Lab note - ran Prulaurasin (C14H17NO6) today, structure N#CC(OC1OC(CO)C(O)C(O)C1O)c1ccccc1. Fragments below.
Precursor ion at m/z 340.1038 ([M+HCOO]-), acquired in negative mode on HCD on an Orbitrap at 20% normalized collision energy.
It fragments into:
DOMINANT, over 30% at m/z 44.9980, 161.0455.
INTERMEDIATE, 5 to 30% at m/z 71.0138, 101.0245, 188.0563.
MINOR, up to 5% at m/z 113.0245, 143.0351, 159.0300.
